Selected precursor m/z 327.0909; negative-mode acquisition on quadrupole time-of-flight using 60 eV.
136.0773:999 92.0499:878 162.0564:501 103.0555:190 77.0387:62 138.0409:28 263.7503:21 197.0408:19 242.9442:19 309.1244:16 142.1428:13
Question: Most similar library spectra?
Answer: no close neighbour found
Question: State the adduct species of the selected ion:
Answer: [M-H]-
Question: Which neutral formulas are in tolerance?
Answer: C18H17ClN2O2 (+1.0 ppm), C16H13F5N2 (-5.2 ppm), C11H16N6O4S (+8.5 ppm), C21H13FN2O (-9.2 ppm); 69 CHNOPSFCl formulas within 10 ppm
Question: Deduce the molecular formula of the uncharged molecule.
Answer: C18H17ClN2O2
Question: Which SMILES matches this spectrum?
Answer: Cc1ccc(NC(=O)Cc2c[nH]c3cc(Cl)ccc23)c(C)c1O
